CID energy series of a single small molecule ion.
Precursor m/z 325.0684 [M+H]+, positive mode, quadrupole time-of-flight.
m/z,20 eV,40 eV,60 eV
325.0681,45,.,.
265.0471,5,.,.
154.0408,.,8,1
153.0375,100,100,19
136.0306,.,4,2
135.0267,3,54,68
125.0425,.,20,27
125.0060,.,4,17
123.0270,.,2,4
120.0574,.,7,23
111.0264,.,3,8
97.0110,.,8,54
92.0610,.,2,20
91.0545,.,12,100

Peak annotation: 153.0375 C8H9OS+, 135.0267 C8H7S+, 125.0425 C7H9S+
So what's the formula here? C14H16N2O3S2
Output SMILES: COC(=O)Cc1csc(NC(=O)c2sccc2C(C)C)n1
What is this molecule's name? methyl 2-{2-[3-(propan-2-yl)thiophene-2-amido]-1,3-thiazol-4-yl}acetate
